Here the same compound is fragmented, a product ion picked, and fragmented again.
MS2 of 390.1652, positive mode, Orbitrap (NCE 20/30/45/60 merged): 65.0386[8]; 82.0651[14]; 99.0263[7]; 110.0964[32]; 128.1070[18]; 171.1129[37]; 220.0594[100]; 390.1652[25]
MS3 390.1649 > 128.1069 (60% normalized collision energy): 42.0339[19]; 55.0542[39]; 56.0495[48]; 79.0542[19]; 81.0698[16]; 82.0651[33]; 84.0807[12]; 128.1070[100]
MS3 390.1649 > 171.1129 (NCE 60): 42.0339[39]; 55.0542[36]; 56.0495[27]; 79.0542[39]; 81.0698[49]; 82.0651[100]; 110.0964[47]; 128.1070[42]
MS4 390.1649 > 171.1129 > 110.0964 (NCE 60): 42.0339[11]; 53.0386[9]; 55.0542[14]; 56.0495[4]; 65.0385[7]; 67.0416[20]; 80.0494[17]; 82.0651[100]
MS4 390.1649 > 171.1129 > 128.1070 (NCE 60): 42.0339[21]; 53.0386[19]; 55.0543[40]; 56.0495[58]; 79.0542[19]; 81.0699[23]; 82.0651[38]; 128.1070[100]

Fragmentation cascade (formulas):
C20H25FN3O2S+ -(C13H11FN2OS)-> C7H14NO+
C20H25FN3O2S+ -(C12H10FNS)-> C8H15N2O2+ -(CH3NO2)-> C7H12N+
C20H25FN3O2S+ -(C12H10FNS)-> C8H15N2O2+ -(CHNO)-> C7H14NO+
{"adduct": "[M+H]+", "formula": "C20H24FN3O2S", "smiles": "CC(C)(NC(=O)OC1CN2CCC1CC2)c1csc(-c2ccc(F)cc2)n1", "name": "Ibiglustat"}
